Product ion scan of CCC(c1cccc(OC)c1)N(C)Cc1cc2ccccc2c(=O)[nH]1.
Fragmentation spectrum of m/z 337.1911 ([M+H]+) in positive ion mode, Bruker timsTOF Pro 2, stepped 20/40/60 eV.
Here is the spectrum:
mz	I
77.0396	5
91.0548	19
103.0549	5
121.0654	100
130.0659	2
131.0498	13
149.0970	43
158.0608	50
187.0874	3
189.1030	46
337.1920	11
CCS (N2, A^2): 184.1
